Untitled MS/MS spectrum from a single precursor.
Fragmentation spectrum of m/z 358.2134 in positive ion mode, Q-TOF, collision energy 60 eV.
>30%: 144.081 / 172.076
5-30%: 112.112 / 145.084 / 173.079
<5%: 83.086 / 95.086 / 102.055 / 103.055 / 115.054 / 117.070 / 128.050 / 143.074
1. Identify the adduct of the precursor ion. [M+H]+
2. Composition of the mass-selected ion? C20H28N3O3+
3. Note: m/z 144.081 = C10H10N+
4. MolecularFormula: C20H27N3O3
5. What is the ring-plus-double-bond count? 9
6. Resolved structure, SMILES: COC1(C)CCCN(C(=O)NCc2cc3ccccc3n(C)c2=O)CC1
